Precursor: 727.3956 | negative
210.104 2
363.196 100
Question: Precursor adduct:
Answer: [2M-H]-
Question: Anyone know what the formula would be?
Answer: C20H24N6O
Question: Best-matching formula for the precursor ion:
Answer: C40H47N12O2-
Question: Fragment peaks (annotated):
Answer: 363.196 C20H23N6O-
Question: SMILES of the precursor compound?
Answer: CCc1cc(C(=O)N2CCC(c3cc(-c4ccncc4)[nH]n3)CC2)n(C)n1
Question: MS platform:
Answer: Bruker timsTOF Pro 2
Question: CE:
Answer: 20/40/60 eV combined
Question: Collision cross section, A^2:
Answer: 284.8
